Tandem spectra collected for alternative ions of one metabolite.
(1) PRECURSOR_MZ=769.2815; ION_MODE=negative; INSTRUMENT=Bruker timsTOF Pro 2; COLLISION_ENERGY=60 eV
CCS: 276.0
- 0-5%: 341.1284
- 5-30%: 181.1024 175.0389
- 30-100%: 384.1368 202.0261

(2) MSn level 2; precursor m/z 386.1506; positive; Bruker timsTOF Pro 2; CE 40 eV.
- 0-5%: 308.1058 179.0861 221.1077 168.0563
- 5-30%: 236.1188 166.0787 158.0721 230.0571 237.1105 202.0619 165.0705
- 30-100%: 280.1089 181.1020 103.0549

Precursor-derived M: 385.1444 from 769.2815 as [2M-H]-; 385.1433 from 386.1506 as [M+H]+.
Q: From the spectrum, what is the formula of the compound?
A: C23H19N3O3
Q: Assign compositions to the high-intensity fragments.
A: from the [M+H]+ precursor, 280.1089 C16H14N3O2+; 230.0571 C11H8N3O3+; 181.1020 C14H13+; 166.0787 C13H10+; 103.0549 C8H7+
Q: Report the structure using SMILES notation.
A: c1ccc(C(C)(C(=O)Nc2cccc(-c3noc(=O)[nH]3)c2)c2ccccc2)cc1
